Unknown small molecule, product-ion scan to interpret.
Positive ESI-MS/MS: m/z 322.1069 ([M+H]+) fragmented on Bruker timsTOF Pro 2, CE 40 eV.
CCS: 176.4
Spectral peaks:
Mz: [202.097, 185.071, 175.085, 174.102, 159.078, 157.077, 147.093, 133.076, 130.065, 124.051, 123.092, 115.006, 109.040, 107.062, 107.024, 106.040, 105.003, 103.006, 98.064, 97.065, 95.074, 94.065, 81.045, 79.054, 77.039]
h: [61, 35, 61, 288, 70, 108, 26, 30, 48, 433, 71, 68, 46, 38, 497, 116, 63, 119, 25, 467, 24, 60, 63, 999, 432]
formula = C14H16ClN5O2
smiles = O=C(NC1CC(Cn2cc(Cl)cn2)CC1O)c1ccnnc1
name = rac-N-[(1R,2R)-4-[(4-chloro-1H-pyrazol-1-yl)methyl]-2-hydroxycyclopentyl]pyridazine-4-carboxamide
